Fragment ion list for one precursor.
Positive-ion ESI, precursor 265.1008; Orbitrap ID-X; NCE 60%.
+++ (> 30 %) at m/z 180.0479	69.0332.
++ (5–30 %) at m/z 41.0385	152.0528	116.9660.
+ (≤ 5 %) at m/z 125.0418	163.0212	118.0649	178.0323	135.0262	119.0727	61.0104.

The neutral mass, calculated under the [M+H]+ assumption, is 265.1008 - 1.0073 = 264.0935 Da.
Got 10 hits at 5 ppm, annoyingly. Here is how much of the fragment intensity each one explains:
C13H16N2O2S +1.0 ppm, 98%
C10H17FN2O3S -3.3 ppm, 47%
C8H11F3N6O -4.2 ppm, 43%
C8H17ClN6S +4.3 ppm, 58%
The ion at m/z 69.0332 discriminates the candidates: C13H16N2O2S gives C4H5O+, while C8H17ClN6S offers no subformula.
Formula C13H16N2O2S matches the most product ion signal (+1.0 ppm, 7 rings plus double bonds).
Taking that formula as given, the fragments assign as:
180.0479 C9H10NOS+, loss of C4H7NO
178.0323 C9H8NOS+, loss of C4H9NO
163.0212 C9H7OS+, loss of C4H10N2O
152.0528 C8H10NS+, loss of C5H7NO2
135.0262 C8H7S+, loss of C5H10N2O2
69.0332 C4H5O+, loss of C9H12N2OS
41.0385 C3H5+, loss of C10H12N2O2S
Possible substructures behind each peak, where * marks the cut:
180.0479 *c1sc2c(c1C(N)=O)CCCC2
178.0323 *c1sc2c(c1C(N)=O)CCCC2
163.0212 *C(=O)c1c(*)sc2c1CCCC2
152.0528 *Nc1sc2c(c1*)CCCC2
Taken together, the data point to NC(=O)c1c(NC(=O)C2CC2)sc2c1CCCC2 (C13H16N2O2S).
